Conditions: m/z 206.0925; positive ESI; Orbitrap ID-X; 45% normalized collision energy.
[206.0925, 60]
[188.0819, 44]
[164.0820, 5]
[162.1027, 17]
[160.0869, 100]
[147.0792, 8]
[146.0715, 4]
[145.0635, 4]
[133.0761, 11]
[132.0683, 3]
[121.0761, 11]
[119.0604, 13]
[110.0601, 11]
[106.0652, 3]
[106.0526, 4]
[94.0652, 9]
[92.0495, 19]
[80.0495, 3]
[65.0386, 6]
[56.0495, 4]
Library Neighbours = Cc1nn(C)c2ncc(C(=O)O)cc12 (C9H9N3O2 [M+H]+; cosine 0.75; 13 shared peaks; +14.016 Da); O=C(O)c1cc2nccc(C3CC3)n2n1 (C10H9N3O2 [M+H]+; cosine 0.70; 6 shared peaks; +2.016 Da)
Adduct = [M+H]+
Neutral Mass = 205.0851
Candidate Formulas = C10H11N3O2 (+0.5 ppm), C5H12ClN7 (+4.6 ppm)
Formula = C10H11N3O2
Precursor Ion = C10H12N3O2+
Fragments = 188.0819 C10H10N3O+, 164.0820 C8H10N3O+, 162.1027 C9H12N3+, 160.0869 C9H10N3+, 147.0792 C8H9N3+, 146.0715 C8H8N3+, 145.0635 C8H7N3+
Neutral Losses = H2O (water) to 188.0819, CO2 (carbon dioxide) to 162.1027, CH2O2 (formic acid (or H2O + CO)) to 160.0869
Smiles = Cc1nc2c(cc1C(=O)O)c(C)nn2C
Name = 1,3,6-trimethyl-1H-pyrazolo[3,4-b]pyridine-5-carboxylic acid
